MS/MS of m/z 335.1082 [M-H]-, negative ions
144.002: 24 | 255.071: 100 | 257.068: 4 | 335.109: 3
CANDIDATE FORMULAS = C16H18ClFN4O (+0.5 ppm), C19H16F4O (+5.2 ppm), C10H20ClF3N4O3 (-6.3 ppm); 79 CHNOPSFCl formulas within 10 ppm
FORMULA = C16H18ClFN4O
FRAGMENTS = 255.071 C12H13ClFN2O-; 144.002 C6H4ClFN-
SMILES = O=C(Nc1ccc(F)c(Cl)c1)C1CCN(Cc2ncc[nH]2)CC1
NAME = N-(3-chloro-4-fluorophenyl)-1-[(1H-imidazol-2-yl)methyl]piperidine-4-carboxamide
INSTRUMENT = Bruker timsTOF Pro 2
COLLISION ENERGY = 20/40/60 eV combined
CCS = 177.1
